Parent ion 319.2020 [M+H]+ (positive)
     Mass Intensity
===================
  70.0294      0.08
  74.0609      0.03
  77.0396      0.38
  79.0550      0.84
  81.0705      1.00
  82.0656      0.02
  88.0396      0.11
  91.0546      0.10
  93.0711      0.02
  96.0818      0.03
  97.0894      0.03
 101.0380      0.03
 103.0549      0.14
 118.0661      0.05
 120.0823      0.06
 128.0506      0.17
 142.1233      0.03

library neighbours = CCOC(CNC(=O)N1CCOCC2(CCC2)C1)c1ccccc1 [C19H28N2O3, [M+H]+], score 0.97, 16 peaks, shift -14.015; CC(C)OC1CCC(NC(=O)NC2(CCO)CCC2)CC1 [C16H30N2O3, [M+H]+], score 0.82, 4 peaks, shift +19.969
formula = C18H26N2O3
fragments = 81.0705 C6H9+; 79.0550 C6H7+; 77.0396 C6H5+
diagnostic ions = 91.0546 = benzyl/tropylium; 77.0396 = phenyl
smiles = COC(CNC(=O)N1CCOCC2(CCC2)C1)c1ccccc1
instrument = Bruker timsTOF Pro 2
collision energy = 60 eV
ccs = 175.8
